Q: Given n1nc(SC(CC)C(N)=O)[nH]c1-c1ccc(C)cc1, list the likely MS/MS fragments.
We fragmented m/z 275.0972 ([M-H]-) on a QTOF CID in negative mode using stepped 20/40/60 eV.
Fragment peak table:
ABUNDANT: 275.098 [C13H15N4OS-] / 189.037 / 190.044 [C9H8N3S-] / 258.071 [C13H12N3OS-]. LESS ABUNDANT: 158.073 [C9H8N3-] / 161.031 / 173.083 / 230.076 [C12H12N3S-] / 232.092 [C12H14N3S-]. LOW ABUNDANCE: 116.050.
Ion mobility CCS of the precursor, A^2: 167.4
